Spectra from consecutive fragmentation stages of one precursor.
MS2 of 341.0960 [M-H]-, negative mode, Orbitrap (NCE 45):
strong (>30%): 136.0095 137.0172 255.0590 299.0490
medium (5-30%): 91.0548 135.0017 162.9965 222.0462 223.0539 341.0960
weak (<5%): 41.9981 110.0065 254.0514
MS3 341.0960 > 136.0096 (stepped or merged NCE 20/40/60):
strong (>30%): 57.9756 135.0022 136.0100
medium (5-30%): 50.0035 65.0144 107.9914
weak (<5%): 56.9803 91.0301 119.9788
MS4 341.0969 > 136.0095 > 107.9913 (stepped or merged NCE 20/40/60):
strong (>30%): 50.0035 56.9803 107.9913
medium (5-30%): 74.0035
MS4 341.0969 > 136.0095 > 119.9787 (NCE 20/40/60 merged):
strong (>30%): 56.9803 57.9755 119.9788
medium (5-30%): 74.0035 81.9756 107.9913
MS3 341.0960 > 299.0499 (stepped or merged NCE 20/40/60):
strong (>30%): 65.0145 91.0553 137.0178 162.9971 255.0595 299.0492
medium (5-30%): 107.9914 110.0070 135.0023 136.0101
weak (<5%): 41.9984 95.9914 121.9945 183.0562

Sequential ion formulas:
C18H17N2O3S- -(C12H13O3)-> C6H4N2S- -(CH2N)-> C5H2NS-
C18H17N2O3S- -(C12H13O3)-> C6H4N2S- -(CH4)-> C5N2S-
C18H17N2O3S- -(C3H6)-> C15H11N2O3S-
formula	C18H18N2O3S
name	isopropyl 4-cyano-3-methyl-5-[(phenylacetyl)amino]-2-thiophenecarboxylate
smiles	Cc1c(C(=O)OC(C)C)sc(NC(=O)Cc2ccccc2)c1C#N
